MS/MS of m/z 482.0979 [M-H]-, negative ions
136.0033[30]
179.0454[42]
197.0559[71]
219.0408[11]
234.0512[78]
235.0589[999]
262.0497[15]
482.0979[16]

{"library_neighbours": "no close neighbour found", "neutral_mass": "483.1064", "formula": "C24H19F2N3O4S", "groups": "lactam, thioether, benzene ring, pyridine, morpholine, aryl fluoride", "smiles": "Fc1c(F)ccc2c1CSc1ccccc1C2N1C2COCCN2C(=O)c2c(O)c(=O)ccn21", "name": "Baloxavir", "instrument": "Orbitrap ID-X", "collision_energy": "NCE 15"}
